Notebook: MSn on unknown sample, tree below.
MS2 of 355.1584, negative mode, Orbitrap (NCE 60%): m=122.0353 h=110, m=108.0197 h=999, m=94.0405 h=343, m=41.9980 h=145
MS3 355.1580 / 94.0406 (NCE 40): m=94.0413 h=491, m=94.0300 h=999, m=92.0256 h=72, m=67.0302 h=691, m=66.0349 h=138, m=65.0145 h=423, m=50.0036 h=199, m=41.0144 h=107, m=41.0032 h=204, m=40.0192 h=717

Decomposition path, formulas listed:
C16H21F2N4O3-, minus C12H17F2NO3 gives C4H4N3-
Selected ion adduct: [M-H]-
What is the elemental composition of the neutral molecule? C16H22F2N4O3
In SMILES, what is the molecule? O=C(Nc1ccn(CC(=O)N2CCOCC2)n1)C1CCC(F)(F)CC1
